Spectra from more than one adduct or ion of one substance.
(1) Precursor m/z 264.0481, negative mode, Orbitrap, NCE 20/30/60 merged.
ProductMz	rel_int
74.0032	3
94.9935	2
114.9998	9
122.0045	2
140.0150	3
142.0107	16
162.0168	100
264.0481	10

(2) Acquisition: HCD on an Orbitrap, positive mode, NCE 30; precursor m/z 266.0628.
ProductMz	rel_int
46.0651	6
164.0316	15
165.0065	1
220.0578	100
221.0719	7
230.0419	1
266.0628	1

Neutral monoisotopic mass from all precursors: 265.0554 from 264.0481 as [M-H]-, 265.0555 from 266.0628 as [M+H]+.
Chemical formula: C10H10F3NO4. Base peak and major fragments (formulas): from the [M+H]+ precursor, 220.0578 C9H9F3NO2+; 164.0316 C6H5F3NO+. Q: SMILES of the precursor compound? c1cc(C(F)(F)F)cn(CC(C)(O)C(=O)O)c1=O.
